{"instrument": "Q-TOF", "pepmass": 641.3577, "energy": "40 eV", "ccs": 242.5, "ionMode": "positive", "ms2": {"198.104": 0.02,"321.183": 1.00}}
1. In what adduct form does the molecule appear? [2M+H]+
2. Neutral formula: C18H20N6
3. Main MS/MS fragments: 321.183 C18H21N6+
4. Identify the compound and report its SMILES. CC(C)c1nnc2n1CCN(c1ccnc(-c3ccccc3)n1)C2
5. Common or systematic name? 2-phenyl-4-[3-(propan-2-yl)-5H,6H,7H,8H-[1,2,4]triazolo[4,3-a]pyrazin-7-yl]pyrimidine
